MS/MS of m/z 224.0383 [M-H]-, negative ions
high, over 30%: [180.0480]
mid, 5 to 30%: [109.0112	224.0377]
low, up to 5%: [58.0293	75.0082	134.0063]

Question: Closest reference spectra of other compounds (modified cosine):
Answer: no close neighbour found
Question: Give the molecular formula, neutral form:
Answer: C10H11NO3S
Question: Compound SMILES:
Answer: c12cc(C(=O)O)sc1CCN(C(C)=O)C2
Question: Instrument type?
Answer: Orbitrap ID-X
Question: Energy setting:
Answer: 20% (normalized)
